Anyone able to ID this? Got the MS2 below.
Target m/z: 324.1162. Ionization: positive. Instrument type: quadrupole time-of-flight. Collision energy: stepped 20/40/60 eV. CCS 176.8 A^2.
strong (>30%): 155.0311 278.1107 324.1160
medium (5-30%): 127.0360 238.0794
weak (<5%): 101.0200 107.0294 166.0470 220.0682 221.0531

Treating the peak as [M+H]+ leaves a neutral of 324.1162 - 1.0073 = 323.1089 Da.
Taking C15H15F2N3O3 from the 55 candidates at 10 ppm (+2.4 ppm error, RDBE 9).
How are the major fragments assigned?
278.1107 C14H14F2N3O+, loss of formic acid (or H2O + CO) (CH2O2)
238.0794 C11H10F2N3O+, loss of C4H6O2
155.0311 C8H5F2O+, loss of C7H11N3O2
127.0360 C7H5F2+, loss of C8H11N3O3
In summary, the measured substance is Cc1cc(F)c(C(=O)Nc2cnn(C(C)(C)C(=O)O)c2)cc1F, of composition C15H15F2N3O3.
